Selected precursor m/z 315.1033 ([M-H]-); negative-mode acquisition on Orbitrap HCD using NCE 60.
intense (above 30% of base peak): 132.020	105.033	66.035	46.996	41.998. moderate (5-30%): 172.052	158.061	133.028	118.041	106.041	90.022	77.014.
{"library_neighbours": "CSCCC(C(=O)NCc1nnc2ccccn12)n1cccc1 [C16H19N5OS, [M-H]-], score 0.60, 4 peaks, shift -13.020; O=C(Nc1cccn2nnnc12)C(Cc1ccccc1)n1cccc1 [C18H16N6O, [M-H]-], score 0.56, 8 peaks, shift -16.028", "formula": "C14H16N6OS", "smiles": "CSCCC(C(=O)Nc1ccn2nnnc2c1)n1cccc1"}
